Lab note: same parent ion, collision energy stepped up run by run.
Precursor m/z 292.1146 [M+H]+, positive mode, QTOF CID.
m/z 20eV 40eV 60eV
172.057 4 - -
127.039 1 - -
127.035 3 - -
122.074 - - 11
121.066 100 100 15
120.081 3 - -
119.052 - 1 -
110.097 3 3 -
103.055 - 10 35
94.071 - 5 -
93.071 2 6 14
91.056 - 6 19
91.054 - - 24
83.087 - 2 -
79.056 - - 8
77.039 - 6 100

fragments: 103.055 C8H7+, 91.056 C4H8FO+, 91.054 C7H7+, 77.039 C6H5+
formula: C13H16F3NO3
smiles: C1CCc2occc2C1NC(=O)C(C)OCC(F)(F)F
name: N-(4,5,6,7-tetrahydro-1-benzofuran-4-yl)-2-(2,2,2-trifluoroethoxy)propanamide
